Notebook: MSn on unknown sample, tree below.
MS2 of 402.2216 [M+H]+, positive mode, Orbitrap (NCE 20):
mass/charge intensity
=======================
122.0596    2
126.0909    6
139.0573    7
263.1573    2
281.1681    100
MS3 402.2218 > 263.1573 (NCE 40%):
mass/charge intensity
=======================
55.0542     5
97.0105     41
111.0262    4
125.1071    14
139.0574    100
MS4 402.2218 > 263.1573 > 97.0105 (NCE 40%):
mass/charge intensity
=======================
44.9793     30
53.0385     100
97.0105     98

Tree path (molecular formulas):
C22H32N3O2S+ -(C7H9NO2)-> C15H23N2S+ -(C10H18N2)-> C5H5S+
FORMULA	C22H31N3O2S
SMILES	Cc1cc(C)c(C(=O)N2CCC(CC(=O)NC(c3cccs3)C(C)C)CC2)[nH]1
NAME	2-[1-(3,5-DIMETHYL-1H-PYRROLE-2-CARBONYL)PIPERIDIN-4-YL]-N-[2-METHYL-1-(THIOPHEN-2-YL)PROPYL]ACETAMIDE
